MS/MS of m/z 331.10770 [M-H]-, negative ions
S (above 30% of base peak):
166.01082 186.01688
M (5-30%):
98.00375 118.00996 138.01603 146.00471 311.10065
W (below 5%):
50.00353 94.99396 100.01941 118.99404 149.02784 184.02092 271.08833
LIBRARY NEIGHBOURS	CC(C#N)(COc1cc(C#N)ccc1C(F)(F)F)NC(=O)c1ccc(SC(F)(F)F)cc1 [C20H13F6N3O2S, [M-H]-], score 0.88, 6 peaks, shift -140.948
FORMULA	C15H16F4N2O2
NEUTRAL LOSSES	FH (hydrogen fluoride) to 311.10065
RDBE	7
SMILES	NC(=O)C1(CNC(=O)C(F)(F)c2c(F)cccc2F)CCCC1
INSTRUMENT	Orbitrap ID-X, MSn scans merged into one pseudo-MS2
COLLISION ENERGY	NCE 15/20/40/60 merged
